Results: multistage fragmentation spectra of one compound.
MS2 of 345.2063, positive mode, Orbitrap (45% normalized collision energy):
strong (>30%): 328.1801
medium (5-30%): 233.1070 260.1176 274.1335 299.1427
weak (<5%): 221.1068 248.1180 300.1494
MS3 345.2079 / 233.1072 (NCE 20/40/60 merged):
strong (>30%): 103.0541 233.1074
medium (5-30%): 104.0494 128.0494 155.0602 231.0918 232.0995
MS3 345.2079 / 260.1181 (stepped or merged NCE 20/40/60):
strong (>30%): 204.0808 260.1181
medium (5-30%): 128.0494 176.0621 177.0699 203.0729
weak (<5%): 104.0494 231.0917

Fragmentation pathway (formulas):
C22H25N4+, minus C6H12N2 gives C16H13N2+
C22H25N4+, minus C5H11N gives C17H14N3+
Which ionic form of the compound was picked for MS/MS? [M+H]+
Deduce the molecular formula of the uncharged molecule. C22H24N4
Give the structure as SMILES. NCC1CCN(c2cnc(-c3ccccc3)c(-c3ccccc3)n2)CC1
So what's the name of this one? 1-(5,6-DIPHENYL-2-PYRAZINYL)-4-PIPERIDINEMETHANAMINE
